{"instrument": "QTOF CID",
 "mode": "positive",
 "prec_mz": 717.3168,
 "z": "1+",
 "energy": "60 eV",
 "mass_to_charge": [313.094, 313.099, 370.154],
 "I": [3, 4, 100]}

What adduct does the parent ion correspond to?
[2M+Na]+
Which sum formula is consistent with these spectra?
C21H21N3O2
Double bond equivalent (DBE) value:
13
Functional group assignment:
amide, benzene ring, indole
Molecular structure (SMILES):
O=C(NC(Cc1ccccc1)C(=O)NC1CC1)c1ccc2cc[nH]c2c1
